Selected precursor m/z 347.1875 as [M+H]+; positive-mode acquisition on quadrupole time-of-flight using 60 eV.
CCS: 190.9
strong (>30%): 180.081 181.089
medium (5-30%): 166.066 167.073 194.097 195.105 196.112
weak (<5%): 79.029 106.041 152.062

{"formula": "C21H22N4O", "smiles": "CCN(C(=O)c1cnccn1)C(c1cccnc1)c1cc(C)cc(C)c1"}
